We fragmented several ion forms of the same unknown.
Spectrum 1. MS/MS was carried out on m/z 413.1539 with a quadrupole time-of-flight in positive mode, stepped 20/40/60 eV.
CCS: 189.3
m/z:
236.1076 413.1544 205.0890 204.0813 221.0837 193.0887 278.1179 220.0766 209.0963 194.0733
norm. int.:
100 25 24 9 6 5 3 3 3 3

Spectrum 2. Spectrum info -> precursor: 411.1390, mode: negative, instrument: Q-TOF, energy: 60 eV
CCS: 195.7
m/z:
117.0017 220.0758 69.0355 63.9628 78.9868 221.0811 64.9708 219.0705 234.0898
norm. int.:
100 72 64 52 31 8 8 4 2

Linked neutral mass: 412.1466 from 413.1539 as [M+H]+, 412.1463 from 411.1390 as [M-H]-
Chemical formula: C22H24N2O4S. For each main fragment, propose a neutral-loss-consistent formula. from the [M+H]+ precursor, 278.1179 C18H16NO2+; 236.1076 C16H14NO+; 220.0766 C15H10NO+; 204.0813 C15H10N+. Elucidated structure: COc1ccc(-c2[nH]c3ccccc3c2CCC(=O)NC2CCS(=O)(=O)C2)cc1.
